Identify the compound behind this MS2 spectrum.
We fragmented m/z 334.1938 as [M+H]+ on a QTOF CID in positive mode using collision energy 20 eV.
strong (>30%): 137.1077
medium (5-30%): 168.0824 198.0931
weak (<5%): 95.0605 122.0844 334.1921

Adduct [M+H]+ -> M = 334.1938 - 1.0073 = 333.1865 Da
Formula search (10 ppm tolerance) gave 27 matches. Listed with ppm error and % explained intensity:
C15H25F2N3O3 +0.4 ppm, 100%
C11H24FN9S +1.7 ppm, 100%
C10H23N9O4 -2.3 ppm, 100%
C18H24FN3O2 +3.8 ppm, 100%
C21H23N3O +7.2 ppm, 100%
Same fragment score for C18H24FN3O2 and C10H23N9O4; reported formula C18H24FN3O2 (error +3.8 ppm, RDBE 8).
Product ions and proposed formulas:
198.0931 C10H13FNO2+, loss of C8H12N2
168.0824 C9H11FNO+, loss of C9H14N2O
137.1077 C8H13N2+, loss of C10H12FNO2
Substructure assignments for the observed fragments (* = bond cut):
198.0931 *NCCc1cc(F)cc2c1OCOC2
137.1077 *Cc1c[nH]nc1C(C)(C)C
Compound: CC(C)(C)c1n[nH]cc1CNCCc1cc(F)cc2c1OCOC2; Formula: C18H24FN3O2
